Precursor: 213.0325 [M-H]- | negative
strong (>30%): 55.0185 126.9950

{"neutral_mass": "214.0397", "candidate_formulas": "C10H11ClO3 (+0.5 ppm), C8H13ClF2S (+1.5 ppm), C11H6F4 (-3.7 ppm), C8H7FN2O4 (+3.7 ppm), C6H12FO5P (-4.0 ppm); 11 CHNOPSFCl formulas within 5 ppm", "formula": "C10H11ClO3", "precursor_ion": "C10H10ClO3-", "groups": "carboxylic acid, alcohol, benzene ring, aryl chloride", "smiles": "CCC(O)(C(=O)O)c1cccc(Cl)c1", "instrument": "Orbitrap ID-X", "collision_energy": "NCE 60"}
